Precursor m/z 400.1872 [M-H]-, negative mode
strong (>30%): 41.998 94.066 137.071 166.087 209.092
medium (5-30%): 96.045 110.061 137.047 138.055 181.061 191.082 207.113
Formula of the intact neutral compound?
C21H27N3O5
For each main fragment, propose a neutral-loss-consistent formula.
209.092 C10H13N2O3-, 166.087 C9H12NO2-, 41.998 CNO-
What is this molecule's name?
ETHYL 5-(3-{[(FURAN-2-YL)METHYL]CARBAMOYL}PIPERIDINE-1-CARBONYL)-2,4-DIMETHYL-1H-PYRROLE-3-CARBOXYLATE
Top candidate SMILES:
CCOC(=O)c1c(C)[nH]c(C(=O)N2CCCC(C(=O)NCc3ccco3)C2)c1C
Instrument:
Orbitrap ID-X
CE:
60% (normalized)
